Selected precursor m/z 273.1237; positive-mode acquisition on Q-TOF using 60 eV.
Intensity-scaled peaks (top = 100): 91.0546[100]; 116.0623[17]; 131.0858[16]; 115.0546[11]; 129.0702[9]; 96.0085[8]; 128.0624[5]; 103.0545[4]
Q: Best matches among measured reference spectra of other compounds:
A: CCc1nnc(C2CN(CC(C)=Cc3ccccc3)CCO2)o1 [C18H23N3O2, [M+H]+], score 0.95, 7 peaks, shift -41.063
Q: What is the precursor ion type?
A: [M+H]+
Q: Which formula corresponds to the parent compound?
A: C15H16N2O3
Q: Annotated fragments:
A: 131.0858 C10H11+; 129.0702 C10H9+; 128.0624 C10H8+; 116.0623 C9H8+; 115.0546 C9H7+; 103.0545 C8H7+; 96.0085 C4H2NO2+; 91.0546 C7H7+
Q: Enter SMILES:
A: c1cccc(C2CCCN2Cc2nc(C(=O)O)co2)c1
